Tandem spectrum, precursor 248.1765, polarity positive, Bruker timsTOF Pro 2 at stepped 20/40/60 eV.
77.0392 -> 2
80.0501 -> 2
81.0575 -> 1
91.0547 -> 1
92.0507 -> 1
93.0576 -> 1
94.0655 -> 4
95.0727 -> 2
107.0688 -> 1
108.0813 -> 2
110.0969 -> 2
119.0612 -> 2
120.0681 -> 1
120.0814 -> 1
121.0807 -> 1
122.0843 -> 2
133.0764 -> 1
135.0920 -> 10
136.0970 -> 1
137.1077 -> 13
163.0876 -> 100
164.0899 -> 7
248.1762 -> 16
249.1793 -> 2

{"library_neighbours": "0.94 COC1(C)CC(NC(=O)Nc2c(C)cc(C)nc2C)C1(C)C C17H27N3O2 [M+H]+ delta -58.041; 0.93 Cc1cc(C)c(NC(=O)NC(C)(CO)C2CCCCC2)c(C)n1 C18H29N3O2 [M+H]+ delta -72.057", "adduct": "[M+H]+", "formula": "C14H21N3O", "rdbe": "6", "smiles": "Cc1cc(C)c(NC(=O)NC2CCCC2)c(C)n1"}
